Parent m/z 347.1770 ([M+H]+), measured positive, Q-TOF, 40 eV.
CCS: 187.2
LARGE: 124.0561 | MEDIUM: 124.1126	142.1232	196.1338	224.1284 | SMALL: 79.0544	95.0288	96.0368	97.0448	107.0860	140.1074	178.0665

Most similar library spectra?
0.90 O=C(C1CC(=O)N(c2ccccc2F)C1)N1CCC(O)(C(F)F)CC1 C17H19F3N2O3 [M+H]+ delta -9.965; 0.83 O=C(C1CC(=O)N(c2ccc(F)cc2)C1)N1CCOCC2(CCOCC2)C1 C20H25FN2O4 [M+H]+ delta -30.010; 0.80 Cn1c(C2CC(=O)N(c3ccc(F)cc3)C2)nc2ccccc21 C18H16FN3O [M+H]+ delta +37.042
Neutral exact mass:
346.1693
Composition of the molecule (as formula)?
C19H23FN2O3
Major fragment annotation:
224.1284 C12H18NO3+; 142.1232 C8H16NO+; 124.1126 C8H14N+; 124.0561 C7H7FN+; 97.0448 C6H6F+; 96.0368 C6H5F+
RDBE:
9
Q: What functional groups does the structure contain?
amide, lactam, alcohol, benzene ring, piperidine, aryl fluoride
Which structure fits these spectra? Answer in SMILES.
O=C(C1CC(=O)N(c2ccc(F)cc2)C1)N1CCC(C2(O)CC2)CC1
